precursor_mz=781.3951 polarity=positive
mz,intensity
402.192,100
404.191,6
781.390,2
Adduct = [2M+Na]+
Formula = C20H30ClN3O2
Fragments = 402.192 C20H30ClN3NaO2+
Instrument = Bruker timsTOF Pro 2
Collision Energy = 20 eV
Ccs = 287.3
